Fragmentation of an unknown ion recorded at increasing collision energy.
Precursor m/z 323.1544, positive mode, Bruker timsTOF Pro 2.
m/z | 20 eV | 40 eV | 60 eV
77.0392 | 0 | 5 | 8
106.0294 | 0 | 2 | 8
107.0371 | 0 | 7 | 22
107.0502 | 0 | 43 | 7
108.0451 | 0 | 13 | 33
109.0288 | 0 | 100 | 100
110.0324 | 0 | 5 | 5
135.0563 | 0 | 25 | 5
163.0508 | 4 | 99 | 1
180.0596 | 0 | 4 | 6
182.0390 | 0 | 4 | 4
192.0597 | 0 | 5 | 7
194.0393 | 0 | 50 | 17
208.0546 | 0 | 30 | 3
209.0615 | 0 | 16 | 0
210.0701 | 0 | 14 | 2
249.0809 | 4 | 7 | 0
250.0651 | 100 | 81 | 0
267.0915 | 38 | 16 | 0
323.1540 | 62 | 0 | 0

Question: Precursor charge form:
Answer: [M+H]+
Question: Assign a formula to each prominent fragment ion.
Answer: 267.0915 C11H15N4O2S+; 250.0651 C11H12N3O2S+; 210.0701 C9H12N3OS+; 208.0546 C9H10N3OS+; 194.0393 C8H8N3OS+
Question: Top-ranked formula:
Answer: C15H22N4O2S
Question: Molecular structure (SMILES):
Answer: CCn1c(SCC(=O)NC(C)(C)C)nnc1-c1ccoc1C
